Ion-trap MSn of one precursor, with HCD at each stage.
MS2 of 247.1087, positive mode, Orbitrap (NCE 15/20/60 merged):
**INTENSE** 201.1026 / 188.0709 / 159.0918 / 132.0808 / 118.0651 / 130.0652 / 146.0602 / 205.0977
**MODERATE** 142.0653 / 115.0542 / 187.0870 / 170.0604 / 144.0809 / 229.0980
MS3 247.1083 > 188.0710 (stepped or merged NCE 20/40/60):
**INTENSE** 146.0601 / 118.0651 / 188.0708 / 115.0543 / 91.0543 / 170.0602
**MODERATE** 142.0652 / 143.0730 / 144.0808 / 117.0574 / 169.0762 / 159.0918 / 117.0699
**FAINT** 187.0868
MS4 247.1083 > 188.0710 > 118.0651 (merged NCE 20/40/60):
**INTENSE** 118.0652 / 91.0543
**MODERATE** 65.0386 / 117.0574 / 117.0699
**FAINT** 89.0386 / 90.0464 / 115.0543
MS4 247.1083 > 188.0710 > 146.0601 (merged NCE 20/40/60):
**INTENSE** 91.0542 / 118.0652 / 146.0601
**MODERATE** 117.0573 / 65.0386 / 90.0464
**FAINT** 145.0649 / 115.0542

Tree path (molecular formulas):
C13H15N2O3+ -(C2H5NO)-> C11H10NO2+ -(C3H2O2)-> C8H8N+
C13H15N2O3+ -(C2H5NO)-> C11H10NO2+ -(C2H2O)-> C9H8NO+
{"adduct": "[M+H]+", "formula": "C13H14N2O3", "class": "Carboxylic acids and derivatives / Amino acids, peptides, and analogues", "smiles": "CC(=O)NC(Cc1c[nH]c2ccccc12)C(=O)O", "name": "N-Acetyl-L-tryptophan"}
